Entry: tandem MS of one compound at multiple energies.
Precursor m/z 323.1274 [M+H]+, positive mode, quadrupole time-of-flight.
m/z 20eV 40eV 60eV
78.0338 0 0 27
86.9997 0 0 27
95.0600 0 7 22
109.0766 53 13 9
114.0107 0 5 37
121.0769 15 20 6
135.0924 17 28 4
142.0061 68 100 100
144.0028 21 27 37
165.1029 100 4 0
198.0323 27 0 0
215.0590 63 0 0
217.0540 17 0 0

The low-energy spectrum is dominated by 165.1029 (C9H13N2O+), the high-energy spectrum by 142.0061 (C6H5ClNO+).
1. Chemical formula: C15H19ClN4O2
2. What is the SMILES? Cn1cc(C2CC(NC(=O)c3cc(Cl)cn3C)CCO2)cn1
